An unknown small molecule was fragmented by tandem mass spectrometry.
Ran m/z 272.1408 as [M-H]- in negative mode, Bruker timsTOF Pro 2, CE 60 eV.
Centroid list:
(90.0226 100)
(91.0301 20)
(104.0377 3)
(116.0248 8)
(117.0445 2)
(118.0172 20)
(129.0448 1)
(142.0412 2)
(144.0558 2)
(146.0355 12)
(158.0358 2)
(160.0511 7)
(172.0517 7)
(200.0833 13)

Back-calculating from [M-H]-, 272.1408 + 1.0073 yields a neutral mass of 273.1481 Da.
12 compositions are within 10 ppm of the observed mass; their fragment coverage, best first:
C15H19N3O2 +1.3 ppm, 100%
C13H24NO3P -4.8 ppm, 85%
C10H20ClN7 +4.4 ppm, 83%
C8H16FN9O +6.9 ppm, 83%
m/z 116.0248 unexplained by C13H24NO3P; explained by C15H19N3O2 as C6H2N3-.
The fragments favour C15H19N3O2 (+1.3 ppm; RDBE 8).
Working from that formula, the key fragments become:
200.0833 C11H10N3O-, loss of C4H8O
160.0511 C8H6N3O-, loss of C7H12O
146.0355 C7H4N3O-, loss of C8H14O
118.0172 C6H2N2O-, loss of C9H16NO
116.0248 C6H2N3-, loss of C9H16O2
91.0301 C5H3N2-, loss of C10H15NO2
90.0226 C5H2N2-, loss of C10H16NO2
Spectrum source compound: c1(C(=O)N2CCCC(OCC3CC3)C2)c[nH]c(C#N)c1, C15H19N3O2.
